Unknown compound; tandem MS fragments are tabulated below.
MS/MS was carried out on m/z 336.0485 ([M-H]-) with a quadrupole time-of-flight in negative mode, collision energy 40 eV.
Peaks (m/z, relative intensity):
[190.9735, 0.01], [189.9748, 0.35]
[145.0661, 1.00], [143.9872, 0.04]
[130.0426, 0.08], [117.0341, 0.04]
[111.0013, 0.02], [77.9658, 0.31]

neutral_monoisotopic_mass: 337.0555
Molecular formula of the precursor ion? C14H14N3O3S2-
Fragment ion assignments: 189.9748 C4H4N3O2S2-, 145.0661 C10H9O-, 117.0341 C8H5O-, 77.9658 NO2S-
Annotate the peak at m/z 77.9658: NO2S-
Lost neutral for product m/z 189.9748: C10H10O
Determine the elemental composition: C14H15N3O3S2
What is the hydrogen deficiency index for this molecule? 9
Which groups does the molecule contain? phenol, sulfonamide, benzene ring, thiazole
Any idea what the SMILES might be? NS(=O)(=O)c1cnc(N2CC=C(c3ccc(O)cc3)CC2)s1
Name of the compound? 2-[4-(4-hydroxyphenyl)-1,2,3,6-tetrahydropyridin-1-yl]-1,3-thiazole-5-sulfonamide
